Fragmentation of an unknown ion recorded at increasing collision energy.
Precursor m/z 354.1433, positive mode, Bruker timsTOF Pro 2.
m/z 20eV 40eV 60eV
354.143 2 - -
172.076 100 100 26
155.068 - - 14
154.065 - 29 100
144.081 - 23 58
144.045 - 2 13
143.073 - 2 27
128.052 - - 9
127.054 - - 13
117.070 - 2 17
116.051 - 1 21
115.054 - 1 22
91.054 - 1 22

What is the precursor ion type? [M+H]+
Suggest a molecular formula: C17H18F3N3O2
SMILES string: O=C(NC1CCN(CC(F)(F)F)C1=O)c1cc2ccccc2n1CC
